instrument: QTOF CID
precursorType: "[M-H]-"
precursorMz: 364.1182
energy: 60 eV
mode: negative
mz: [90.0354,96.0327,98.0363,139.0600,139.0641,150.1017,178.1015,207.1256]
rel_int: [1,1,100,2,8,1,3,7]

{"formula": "C16H20ClN5O3", "precursor_ion": "C16H19ClN5O3-", "smiles": "Cn1c(C2C(C3CC3)CCN2C(=O)NCc2ccc(Cl)o2)n[nH]c1=O"}
